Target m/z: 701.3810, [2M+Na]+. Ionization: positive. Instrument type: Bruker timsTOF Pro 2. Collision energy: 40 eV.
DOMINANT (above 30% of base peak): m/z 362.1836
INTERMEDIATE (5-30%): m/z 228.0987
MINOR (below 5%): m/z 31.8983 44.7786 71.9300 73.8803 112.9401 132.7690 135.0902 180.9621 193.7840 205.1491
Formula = C20H25N3O2
Groups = amide, benzene ring, pyrazole
Smiles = C1Cc2c(cnn2C)C(N(C)C(=O)c2cccc3c2OCC3(C)C)C1
